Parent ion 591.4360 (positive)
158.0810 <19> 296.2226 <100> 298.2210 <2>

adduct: [2M+H]+
formula: C17H29NO3
fragments: 296.2226 C17H30NO3+; 158.0810 C7H12NO3+
smiles: CC(=O)N1CCCC1C(=O)OC1CCC(C(C)(C)C)CC1
instrument: Bruker timsTOF Pro 2
collision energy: 20 eV
ccs: 275.1
